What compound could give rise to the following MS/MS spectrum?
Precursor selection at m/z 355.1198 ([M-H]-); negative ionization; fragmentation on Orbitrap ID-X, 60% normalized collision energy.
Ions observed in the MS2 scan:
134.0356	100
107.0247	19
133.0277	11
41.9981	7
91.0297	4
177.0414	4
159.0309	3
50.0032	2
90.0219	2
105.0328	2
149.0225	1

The [M-H]- assignment implies a neutral mass of 355.1198 + 1.0073 = 356.1271 Da.
My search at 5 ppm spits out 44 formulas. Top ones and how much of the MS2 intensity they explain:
C11H14F2N10O2 +0.4 ppm, 100%
C21H16N4O2 -0.7 ppm, 100%
C13H20N6O4S +1.1 ppm, 100%
Result: C21H16N4O2 (-0.7 ppm, RDBE 16). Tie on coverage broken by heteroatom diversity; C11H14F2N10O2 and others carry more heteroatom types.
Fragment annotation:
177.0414 C7H5N4O2-, loss of C14H10
134.0356 C6H4N3O-, loss of C15H11NO
133.0277 C6H3N3O-, loss of C15H12NO
41.9981 CNO-, loss of C20H15N3O; cyanate
Annotated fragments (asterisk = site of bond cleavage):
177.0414 *N(*)C(=O)c1ccc2[nH]c(=O)[nH]c2n1
134.0356 *c1ccc2[nH]c(=O)[nH]c2n1
133.0277 *c1ccc2[nH]c(=O)[nH]c2n1
Formula C21H16N4O2 - structure O=C(c1ccc2[nH]c(=O)[nH]c2n1)N1Cc2ccccc2-c2ccccc2C1.
